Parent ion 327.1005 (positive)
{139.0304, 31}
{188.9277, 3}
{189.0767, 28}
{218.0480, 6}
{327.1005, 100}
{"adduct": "[M+H]+", "formula": "C17H15ClN4O", "precursor_ion": "C17H16ClN4O+", "fragments": "189.0767 C9H9N4O+; 139.0304 C8H8Cl+", "rdbe": "12", "smiles": "CC(NC(=O)c1ccc(-n2cccn2)nc1)c1ccc(Cl)cc1", "instrument": "Orbitrap ID-X", "collision_energy": "NCE 20%"}
